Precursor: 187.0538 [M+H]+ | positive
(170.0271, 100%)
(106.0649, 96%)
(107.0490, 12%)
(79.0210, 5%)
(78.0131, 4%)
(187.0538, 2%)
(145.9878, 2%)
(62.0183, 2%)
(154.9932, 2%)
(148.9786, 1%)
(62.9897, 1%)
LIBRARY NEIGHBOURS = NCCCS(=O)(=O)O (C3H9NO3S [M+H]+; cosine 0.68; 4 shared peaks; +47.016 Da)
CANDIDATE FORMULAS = C5H4F2N6 (-0.1 ppm), C7H10N2O2S (+1.2 ppm), C6H12ClFO3 (+3.4 ppm), C5H12FO4P (+4.3 ppm), C4H11FN2O3S (-4.9 ppm); 7 CHNOPSFCl formulas within 5 ppm
FORMULA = C7H10N2O2S
SMILES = NCc1ccc(S(N)(=O)=O)cc1
NAME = mafenide
INSTRUMENT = Orbitrap ID-X
COLLISION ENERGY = NCE 20
